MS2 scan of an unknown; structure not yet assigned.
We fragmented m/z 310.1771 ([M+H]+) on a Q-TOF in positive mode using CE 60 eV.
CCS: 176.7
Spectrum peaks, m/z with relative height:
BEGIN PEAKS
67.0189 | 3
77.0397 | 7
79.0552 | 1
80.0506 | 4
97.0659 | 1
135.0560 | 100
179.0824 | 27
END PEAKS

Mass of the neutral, [M+H]+ basis: 310.1771 - 1.0073 = 309.1698 Da
Mass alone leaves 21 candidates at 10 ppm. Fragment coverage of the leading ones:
C12H24FN3O5 -0.6 ppm, 100%
C13H28NO5P -2.2 ppm, 90%
C14H28ClNO4 -2.8 ppm, 89%
C15H23N3O4 +3.1 ppm, 100%
Parsimony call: C15H23N3O4 (+3.1 ppm, RDBE 6) beats C12H24FN3O5, which covers the fragments equally but needs more heteroatom kinds.
The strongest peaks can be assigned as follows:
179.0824 C9H11N2O2+, loss of C6H13NO2
135.0560 C7H7N2O+, loss of C8H17NO3
80.0506 C5H6N+, loss of C10H18N2O4
77.0397 C6H5+, loss of C9H19N3O4
67.0189 C4H3O+, loss of C11H21N3O3
So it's C1(C)Cc2c(C(=O)NC3(CO)CCOCC3)n[nH]c2C(C)O1, which fits C15H23N3O4.
